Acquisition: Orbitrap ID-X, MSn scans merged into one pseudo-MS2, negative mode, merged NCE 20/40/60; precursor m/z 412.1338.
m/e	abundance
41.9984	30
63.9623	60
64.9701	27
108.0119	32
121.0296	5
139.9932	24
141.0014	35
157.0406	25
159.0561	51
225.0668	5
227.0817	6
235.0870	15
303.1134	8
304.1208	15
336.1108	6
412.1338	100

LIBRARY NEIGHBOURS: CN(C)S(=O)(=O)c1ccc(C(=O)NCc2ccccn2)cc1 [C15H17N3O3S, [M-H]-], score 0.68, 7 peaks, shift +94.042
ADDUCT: [M-H]-
NEUTRAL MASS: 413.1409
CANDIDATE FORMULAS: C21H23N3O4S (+0.4 ppm), C21H20F5NO2 (-0.8 ppm), C19H25F2N3OS2 (+0.9 ppm), C14H17F6N7O (+2.9 ppm); 83 CHNOPSFCl formulas within 5 ppm
FORMULA: C21H23N3O4S
FRAGMENTS: 159.0561 C9H7N2O-, 141.0014 C6H5O2S-, 63.9623 O2S-
DIAGNOSTIC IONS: 41.9984 = cyanate
SMILES: CN(C)S(=O)(=O)c1ccc(C(=O)Nc2ccc3c(c2)N(C(=O)C2CC2)CC3)cc1
